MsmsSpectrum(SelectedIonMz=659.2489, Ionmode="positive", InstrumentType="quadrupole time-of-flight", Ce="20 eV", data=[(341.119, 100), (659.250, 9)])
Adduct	[2M+Na]+
Formula	C16H16F2N4O
Precursor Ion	C32H32F4N8NaO2+
